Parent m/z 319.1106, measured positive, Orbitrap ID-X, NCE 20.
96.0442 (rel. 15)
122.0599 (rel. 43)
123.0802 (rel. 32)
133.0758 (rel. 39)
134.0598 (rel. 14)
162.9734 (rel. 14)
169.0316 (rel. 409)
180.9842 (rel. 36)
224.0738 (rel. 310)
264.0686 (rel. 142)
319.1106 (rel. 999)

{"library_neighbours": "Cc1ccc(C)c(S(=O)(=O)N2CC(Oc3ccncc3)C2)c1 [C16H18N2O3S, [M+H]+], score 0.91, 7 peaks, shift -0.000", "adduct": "[M+H]+", "candidate_formulas": "C13H22ClF3OS (+0.4 ppm), C8H22N4O5S2 (+0.5 ppm), C16H18N2O3S (-1.5 ppm), C13H16F2N2O5 (+1.9 ppm), C11H21F2O6P (-3.3 ppm); 34 CHNOPSFCl formulas within 5 ppm", "formula": "C16H18N2O3S", "rdbe": "9", "groups": "sulfonamide; benzene ring; pyridine", "smiles": "Cc1ccc(S(=O)(=O)N2CC(Oc3cccnc3)C2)cc1C"}
